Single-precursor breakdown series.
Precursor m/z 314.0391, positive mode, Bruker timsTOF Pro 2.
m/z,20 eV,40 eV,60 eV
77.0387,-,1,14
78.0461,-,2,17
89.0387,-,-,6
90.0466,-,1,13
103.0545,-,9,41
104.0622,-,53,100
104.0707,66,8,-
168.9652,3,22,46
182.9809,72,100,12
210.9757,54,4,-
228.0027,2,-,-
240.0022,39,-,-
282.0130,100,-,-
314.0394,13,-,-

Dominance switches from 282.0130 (C12H13BrNO2+) to 104.0622 (C8H8+) across the collision energy range.
- What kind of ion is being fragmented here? [M+H]+
- Molecular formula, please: C13H16BrNO3
- Please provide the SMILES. COC(=O)CCNC(=O)CCc1ccccc1Br
